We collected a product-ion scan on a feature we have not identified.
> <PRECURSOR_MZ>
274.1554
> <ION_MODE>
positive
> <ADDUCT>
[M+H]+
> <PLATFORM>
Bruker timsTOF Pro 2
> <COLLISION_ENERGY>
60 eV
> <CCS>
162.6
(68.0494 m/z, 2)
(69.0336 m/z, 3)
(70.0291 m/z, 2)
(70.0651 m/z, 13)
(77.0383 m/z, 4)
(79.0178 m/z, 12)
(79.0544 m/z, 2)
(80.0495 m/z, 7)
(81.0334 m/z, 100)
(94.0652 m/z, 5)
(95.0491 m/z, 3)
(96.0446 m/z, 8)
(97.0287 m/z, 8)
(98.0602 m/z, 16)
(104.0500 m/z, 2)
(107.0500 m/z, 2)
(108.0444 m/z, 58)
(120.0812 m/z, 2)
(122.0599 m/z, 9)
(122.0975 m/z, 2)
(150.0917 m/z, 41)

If [M+H]+ is correct, the neutral compound is 274.1554 - 1.0073 = 273.1481 Da.
Formula: C15H19N3O2, +1.5 ppm, RDBE 8 (one of 12 candidates at 10 ppm).
How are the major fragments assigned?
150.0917 C9H12NO+, loss of C6H8N2O
122.0599 C7H8NO+, loss of C8H12N2O
108.0444 C6H6NO+, loss of C9H14N2O
98.0602 C5H8NO+, loss of C10H12N2O
81.0334 C5H5O+, loss of C10H15N3O
79.0178 C5H3O+, loss of C10H17N3O
70.0651 C4H8N+, loss of C11H12N2O2; pyrrolinium (proline/pyrrolidine immonium)
Interpreted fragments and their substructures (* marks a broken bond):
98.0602 *C(=O)N1CCCC1
81.0334 *Cc1ccc(*)o1
79.0178 *Cc1ccc(*)o1
70.0651 *N1CCCC1
Confirmed: Cc1cc(C)n(Cc2ccc(C(=O)N3CCCC3)o2)n1 (C15H19N3O2).
